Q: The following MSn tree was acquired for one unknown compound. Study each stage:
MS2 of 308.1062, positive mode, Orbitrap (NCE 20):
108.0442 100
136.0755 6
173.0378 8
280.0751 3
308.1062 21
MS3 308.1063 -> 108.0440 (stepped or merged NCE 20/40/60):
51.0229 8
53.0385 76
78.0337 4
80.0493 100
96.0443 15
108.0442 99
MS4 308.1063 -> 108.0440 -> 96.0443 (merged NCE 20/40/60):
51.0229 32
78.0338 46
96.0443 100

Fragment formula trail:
C14H18N3O3S+ -(C8H12N2O2S)-> C6H6NO+ -(C)-> C5H6NO+
Ionized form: [M+H]+
Neutral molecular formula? C14H17N3O3S
Please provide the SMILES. CCOc1ncccc1CN(C)S(=O)(=O)c1cccnc1
State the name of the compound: N-[(2-ETHOXYPYRIDIN-3-YL)METHYL]-N-METHYLPYRIDINE-3-SULFONAMIDE
